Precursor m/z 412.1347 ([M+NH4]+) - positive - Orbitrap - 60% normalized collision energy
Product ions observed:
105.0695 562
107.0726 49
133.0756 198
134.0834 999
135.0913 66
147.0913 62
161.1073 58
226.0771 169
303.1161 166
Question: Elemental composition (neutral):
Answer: C18H22N2O4S2
Question: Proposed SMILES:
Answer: Cc1ccc(N2CCCS2(=O)=O)cc1NS(=O)(=O)CCc1ccccc1
